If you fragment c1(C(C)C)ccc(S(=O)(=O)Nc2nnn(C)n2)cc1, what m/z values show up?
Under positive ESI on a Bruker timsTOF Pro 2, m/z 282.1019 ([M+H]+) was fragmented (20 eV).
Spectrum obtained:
91.0548, 2
119.0861, 9
125.0062, 4
147.0923, 3
167.0529, 99
183.0480, 5
240.0556, 12
282.1026, 100
